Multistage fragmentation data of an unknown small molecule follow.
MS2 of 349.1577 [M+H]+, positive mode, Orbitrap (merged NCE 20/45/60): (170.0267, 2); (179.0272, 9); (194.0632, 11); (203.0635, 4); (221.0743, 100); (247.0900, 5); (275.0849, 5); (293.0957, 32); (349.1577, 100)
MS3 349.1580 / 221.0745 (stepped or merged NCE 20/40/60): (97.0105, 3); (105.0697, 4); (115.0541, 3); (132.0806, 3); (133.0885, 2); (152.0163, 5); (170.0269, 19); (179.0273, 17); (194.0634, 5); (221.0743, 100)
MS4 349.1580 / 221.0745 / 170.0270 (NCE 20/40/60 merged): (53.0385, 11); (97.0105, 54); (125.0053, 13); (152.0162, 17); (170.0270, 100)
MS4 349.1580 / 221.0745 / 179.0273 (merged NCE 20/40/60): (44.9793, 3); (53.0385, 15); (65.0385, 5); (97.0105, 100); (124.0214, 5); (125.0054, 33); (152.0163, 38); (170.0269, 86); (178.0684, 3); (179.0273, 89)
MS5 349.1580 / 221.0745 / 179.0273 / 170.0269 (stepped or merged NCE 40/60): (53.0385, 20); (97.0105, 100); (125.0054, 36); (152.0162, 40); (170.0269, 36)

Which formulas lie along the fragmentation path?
C18H25N2O3S+, minus C7H12O2 gives C11H13N2OS+, minus C3H6 gives C8H7N2OS+
FORMULA: C18H24N2O3S
SMILES: CCCCOC(=O)C(C)n1cnc2sc3c(c2c1=O)CCC(C)C3
